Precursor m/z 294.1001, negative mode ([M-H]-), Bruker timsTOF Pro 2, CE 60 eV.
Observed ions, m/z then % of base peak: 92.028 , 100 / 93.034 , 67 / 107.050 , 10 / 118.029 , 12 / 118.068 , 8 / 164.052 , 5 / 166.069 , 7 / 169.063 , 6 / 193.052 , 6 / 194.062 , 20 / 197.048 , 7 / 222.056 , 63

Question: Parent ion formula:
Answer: C15H12N5O2-
Question: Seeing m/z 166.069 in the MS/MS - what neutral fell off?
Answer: C3H4N4O2
Question: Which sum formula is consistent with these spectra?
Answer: C15H13N5O2
Question: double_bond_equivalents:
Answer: 12
Question: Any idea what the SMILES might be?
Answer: c1ccc(OC)cc1C(=O)Nc1ccc(-c2nnn[nH]2)cc1
